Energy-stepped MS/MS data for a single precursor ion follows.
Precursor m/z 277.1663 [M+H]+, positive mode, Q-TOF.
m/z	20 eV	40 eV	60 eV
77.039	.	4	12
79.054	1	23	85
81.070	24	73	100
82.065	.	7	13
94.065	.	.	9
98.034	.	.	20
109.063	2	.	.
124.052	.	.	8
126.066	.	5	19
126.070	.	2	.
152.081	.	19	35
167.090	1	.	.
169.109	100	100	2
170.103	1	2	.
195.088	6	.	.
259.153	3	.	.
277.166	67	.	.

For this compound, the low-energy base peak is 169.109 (C7H13N4O+) and the high-energy base peak is 81.070 (C6H9+).
- Determine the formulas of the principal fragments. 169.109 C7H13N4O+; 82.065 C5H8N+; 81.070 C6H9+; 79.054 C6H7+; 77.039 C6H5+
- What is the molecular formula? C14H20N4O2
- Can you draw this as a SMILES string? O=C(C1CC2CC2C1)N1CCC(c2nc(=O)[nH][nH]2)CC1
